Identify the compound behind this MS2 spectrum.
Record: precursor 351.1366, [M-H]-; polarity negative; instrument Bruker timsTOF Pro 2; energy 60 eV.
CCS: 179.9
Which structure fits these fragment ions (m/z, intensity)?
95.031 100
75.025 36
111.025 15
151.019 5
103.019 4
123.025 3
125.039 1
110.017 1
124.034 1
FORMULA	C17H21FN2O5
RDBE	8
GROUPS	carboxylic acid, amide, methoxy, tertiary amine, benzene ring, piperazine, aryl fluoride
SMILES	Fc1cccc(OC)c1C(=O)N1CCN(C2(C(=O)O)CCOC2)CC1
NAME	3-[4-(2-fluoro-6-methoxybenzoyl)piperazin-1-yl]oxolane-3-carboxylic acid
